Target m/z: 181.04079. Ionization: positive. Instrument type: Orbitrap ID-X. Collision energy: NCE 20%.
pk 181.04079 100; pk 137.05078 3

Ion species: [M+H]+
Candidate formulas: C8H5FN2O2 (0.0 ppm), C9H9O2P (-2.8 ppm), C10H9ClO (-3.8 ppm)
Molecular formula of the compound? C8H5FN2O2
Which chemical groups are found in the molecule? carboxylic acid; benzene ring; imidazole; aryl fluoride
Best-matching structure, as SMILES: O=C(O)c1cc2nc[nH]c2cc1F
